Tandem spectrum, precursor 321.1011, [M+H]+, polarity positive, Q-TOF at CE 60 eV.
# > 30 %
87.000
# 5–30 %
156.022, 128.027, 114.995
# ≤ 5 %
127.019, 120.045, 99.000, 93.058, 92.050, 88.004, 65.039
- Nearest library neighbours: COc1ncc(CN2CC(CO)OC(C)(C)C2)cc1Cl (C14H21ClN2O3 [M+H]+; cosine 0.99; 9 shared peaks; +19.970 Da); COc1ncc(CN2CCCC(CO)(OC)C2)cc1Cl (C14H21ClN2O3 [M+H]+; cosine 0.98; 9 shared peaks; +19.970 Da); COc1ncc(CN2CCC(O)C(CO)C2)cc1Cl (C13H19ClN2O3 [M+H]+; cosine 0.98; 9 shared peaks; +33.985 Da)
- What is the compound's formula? C16H17ClN2O3
- In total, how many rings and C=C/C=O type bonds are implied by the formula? 9
- Structure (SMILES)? COc1ncc(CN2CC(CO)Oc3ccccc32)cc1Cl
